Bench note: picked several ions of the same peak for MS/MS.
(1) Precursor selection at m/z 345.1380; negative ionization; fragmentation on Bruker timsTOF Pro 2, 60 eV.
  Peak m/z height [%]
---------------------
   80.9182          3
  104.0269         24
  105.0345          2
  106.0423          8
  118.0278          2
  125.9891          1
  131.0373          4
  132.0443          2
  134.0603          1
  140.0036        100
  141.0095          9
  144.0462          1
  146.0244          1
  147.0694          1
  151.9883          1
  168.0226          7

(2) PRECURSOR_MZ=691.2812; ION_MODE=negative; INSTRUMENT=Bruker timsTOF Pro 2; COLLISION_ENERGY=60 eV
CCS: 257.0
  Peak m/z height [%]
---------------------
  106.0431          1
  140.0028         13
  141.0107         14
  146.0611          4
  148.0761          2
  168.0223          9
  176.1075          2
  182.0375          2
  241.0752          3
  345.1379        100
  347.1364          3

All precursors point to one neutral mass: 346.1453 from 345.1380 as [M-H]-, 346.1442 from 691.2812 as [2M-H]-.
- Which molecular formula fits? C19H23ClN2O2
- Annotate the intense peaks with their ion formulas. from the [M-H]- precursor, 168.0226 C8H7ClNO-, 140.0036 C7H5ClO-
- Name: 2-{[(2-chloro-5-hydroxyphenyl)methyl](methyl)amino}-N-methyl-N-(1-phenylethyl)acetamide
- SMILES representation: CC(c1ccccc1)N(C)C(=O)CN(C)Cc1cc(O)ccc1Cl
